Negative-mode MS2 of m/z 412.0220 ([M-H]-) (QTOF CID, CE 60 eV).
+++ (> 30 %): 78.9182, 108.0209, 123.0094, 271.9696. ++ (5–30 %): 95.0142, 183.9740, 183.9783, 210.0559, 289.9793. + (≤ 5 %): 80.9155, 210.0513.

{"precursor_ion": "C17H19BrNO4S-", "fragments": "183.9783 C7H7BrN-, 78.9182 Br-", "diagnostic_ions": "78.9182 = bromide", "formula": "C17H20BrNO4S", "rdbe": "8", "smiles": "CCOc1ccc(OCC)c(S(=O)(=O)Nc2ccc(Br)cc2C)c1", "name": "N-(4-bromo-2-methylphenyl)-2,5-diethoxybenzene-1-sulfonamide"}
